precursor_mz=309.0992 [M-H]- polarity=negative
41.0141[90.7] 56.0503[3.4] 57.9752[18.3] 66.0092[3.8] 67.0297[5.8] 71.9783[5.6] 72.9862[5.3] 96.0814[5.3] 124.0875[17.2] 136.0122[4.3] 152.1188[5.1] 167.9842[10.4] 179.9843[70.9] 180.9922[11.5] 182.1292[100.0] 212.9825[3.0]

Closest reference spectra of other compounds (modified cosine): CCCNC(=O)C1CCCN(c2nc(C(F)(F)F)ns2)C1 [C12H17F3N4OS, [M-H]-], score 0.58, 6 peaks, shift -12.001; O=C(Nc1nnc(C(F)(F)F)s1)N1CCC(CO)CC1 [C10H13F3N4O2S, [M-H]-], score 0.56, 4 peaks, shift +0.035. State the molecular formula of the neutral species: C11H17F3N4OS. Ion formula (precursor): C11H16F3N4OS-. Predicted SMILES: N1(CCNc2nc(C(F)(F)F)ns2)CCOC(C)(C)C1. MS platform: Orbitrap ID-X. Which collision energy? NCE 60%.
